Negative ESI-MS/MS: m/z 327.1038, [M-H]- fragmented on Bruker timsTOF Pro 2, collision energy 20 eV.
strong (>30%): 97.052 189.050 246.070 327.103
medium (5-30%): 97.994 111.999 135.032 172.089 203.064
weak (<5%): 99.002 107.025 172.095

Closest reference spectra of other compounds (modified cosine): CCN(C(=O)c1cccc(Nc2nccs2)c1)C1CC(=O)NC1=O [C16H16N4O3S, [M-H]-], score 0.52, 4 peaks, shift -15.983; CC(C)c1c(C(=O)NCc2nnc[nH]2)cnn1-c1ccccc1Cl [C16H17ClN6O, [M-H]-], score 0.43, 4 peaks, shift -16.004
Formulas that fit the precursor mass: C15H16N6OS (+1.4 ppm), C11H16N6O6 (-6.3 ppm), C11H18F2N2O7 (+8.7 ppm); 65 CHNOPSFCl formulas within 10 ppm
Molecular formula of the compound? C15H16N6OS
Label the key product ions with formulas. 246.070 C12H12N3OS-, 203.064 C11H11N2S-, 189.050 C10H9N2S-, 97.994 C3H2N2S-, 97.052 C3H5N4-
Deduced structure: Cc1ccccc1-n1ccnc1SCC(=O)NCc1c[nH]nn1
